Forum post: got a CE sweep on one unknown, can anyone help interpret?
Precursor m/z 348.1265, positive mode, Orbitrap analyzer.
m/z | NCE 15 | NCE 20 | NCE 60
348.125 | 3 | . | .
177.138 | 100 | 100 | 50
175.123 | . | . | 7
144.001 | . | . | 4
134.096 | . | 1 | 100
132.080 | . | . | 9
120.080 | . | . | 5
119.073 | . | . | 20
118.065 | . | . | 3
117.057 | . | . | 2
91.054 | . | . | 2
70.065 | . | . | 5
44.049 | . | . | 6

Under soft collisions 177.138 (C11H17N2+) leads; under hard collisions 134.096 (C9H12N+) leads.
1. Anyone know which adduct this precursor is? [M+H]+
2. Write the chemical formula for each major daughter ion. 177.138 C11H17N2+; 134.096 C9H12N+; 119.073 C8H9N+
3. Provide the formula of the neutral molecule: C18H19ClFN3O
4. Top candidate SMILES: Cc1ccccc1N1CCN(C(=O)Nc2ccc(F)c(Cl)c2)CC1
